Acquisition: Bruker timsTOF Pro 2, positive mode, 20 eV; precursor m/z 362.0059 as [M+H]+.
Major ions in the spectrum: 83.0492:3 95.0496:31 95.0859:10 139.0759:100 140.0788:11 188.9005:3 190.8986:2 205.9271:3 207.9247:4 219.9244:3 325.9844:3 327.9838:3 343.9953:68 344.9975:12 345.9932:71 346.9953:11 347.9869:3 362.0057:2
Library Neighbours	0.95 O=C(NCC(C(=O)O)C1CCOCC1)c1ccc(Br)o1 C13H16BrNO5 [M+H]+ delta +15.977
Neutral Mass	360.9983
Formula	C13H16BrNO4S
Smiles	O=C(NCC(C(=O)O)C1CCOCC1)c1cc(Br)cs1
